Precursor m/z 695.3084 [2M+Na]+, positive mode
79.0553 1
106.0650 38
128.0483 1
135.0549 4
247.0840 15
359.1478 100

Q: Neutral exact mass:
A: 336.1586
Q: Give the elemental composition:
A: C19H20N4O2
Q: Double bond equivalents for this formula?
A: 12
Q: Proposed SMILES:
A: CCCc1nc(C(NC(=O)Nc2ccccc2)c2ccccc2)no1
Q: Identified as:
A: 3-phenyl-1-[phenyl(5-propyl-1,2,4-oxadiazol-3-yl)methyl]urea
Q: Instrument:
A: Bruker timsTOF Pro 2
Q: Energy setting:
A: 60 eV
Q: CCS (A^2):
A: 275.0
